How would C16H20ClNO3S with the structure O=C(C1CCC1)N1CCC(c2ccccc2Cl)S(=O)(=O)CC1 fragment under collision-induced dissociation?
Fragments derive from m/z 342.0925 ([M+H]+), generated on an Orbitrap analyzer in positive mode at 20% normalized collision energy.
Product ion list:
TALL [> 30 %]:
342.0927 260.0505 151.0306 104.0161 83.0488 55.0540
